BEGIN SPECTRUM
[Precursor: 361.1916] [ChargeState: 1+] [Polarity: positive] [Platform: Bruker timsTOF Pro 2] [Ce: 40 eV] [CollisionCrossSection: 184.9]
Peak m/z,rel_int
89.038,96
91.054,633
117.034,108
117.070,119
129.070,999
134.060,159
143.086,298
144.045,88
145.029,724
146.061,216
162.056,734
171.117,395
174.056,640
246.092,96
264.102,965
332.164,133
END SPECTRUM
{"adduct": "[M+H]+", "neutral_mass": "360.1838", "candidate_formulas": "C15H26ClFN6O (+0.7 ppm), C23H24N2O2 (+1.5 ppm), C20H25FN2O3 (-1.7 ppm), C18H24F4N2O (+5.1 ppm); 59 CHNOPSFCl formulas within 10 ppm", "formula": "C23H24N2O2", "precursor_ion": "C23H25N2O2+", "fragments": "264.102 C17H14NO2+; 174.056 C10H8NO2+; 171.117 C13H15+; 162.056 C9H8NO2+; 145.029 C9H5O2+; 143.086 C11H11+; 129.070 C10H9+; 91.054 C7H7+", "diagnostic_ions": "91.054 = benzyl/tropylium", "smiles": "c1ccc2c(c1)C(=O)NCC2C(=O)N1CC(c2ccccc2)C2CCCC21", "name": "4-{3-phenyl-octahydrocyclopenta[b]pyrrole-1-carbonyl}-1,2,3,4-tetrahydroisoquinolin-1-one"}
